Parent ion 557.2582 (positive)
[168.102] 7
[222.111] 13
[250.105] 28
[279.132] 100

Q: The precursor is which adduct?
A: [2M+H]+
Q: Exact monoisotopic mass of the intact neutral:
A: 278.1242
Q: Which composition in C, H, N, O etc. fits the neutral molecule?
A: C12H17F3N2O2
Q: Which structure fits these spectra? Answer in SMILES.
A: O=C1CC(C(=O)N2CCCC(CC(F)(F)F)C2)CN1
Q: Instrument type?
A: Bruker timsTOF Pro 2
Q: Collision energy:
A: 20/40/60 eV combined
Q: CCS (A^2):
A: 217.0
